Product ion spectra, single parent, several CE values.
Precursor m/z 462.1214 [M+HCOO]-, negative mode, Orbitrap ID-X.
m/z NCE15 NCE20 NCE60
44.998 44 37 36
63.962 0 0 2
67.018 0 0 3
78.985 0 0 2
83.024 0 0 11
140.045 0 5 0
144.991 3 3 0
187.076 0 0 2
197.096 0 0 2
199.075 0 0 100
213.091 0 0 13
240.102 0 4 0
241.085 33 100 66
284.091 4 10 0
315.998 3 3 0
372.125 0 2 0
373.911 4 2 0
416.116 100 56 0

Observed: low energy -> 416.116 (C21H22NO6S-) base peak; high energy -> 199.075 (C13H11O2-) base peak.
Assign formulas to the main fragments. 416.116 C21H22NO6S-, 241.085 C15H13O3-, 213.091 C14H13O2-, 199.075 C13H11O2-
Which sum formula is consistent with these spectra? C21H23NO6S
Annotated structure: Cc1coc2c1c(C)cc1oc(=O)c(CC(=O)NC3(C)CCS(=O)(=O)C3)c(C)c12
Which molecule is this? N-(3-methyl-1,1-dioxidotetrahydro-3-thienyl)-2-(3,4,9-trimethyl-7-oxo-7H-furo[2,3-f]chromen-8-yl)acetamide
